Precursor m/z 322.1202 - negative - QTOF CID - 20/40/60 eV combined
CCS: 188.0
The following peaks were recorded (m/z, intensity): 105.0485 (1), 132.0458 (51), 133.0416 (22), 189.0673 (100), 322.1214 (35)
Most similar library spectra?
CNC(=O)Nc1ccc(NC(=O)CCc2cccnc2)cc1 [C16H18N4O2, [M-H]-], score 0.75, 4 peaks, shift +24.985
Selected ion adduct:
[M-H]-
Molecular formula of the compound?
C18H17N3O3
How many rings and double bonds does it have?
12
Propose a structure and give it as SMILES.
CCC(=O)Nc1ccc(NC(=O)c2cc3nc(C)ccc3o2)cc1
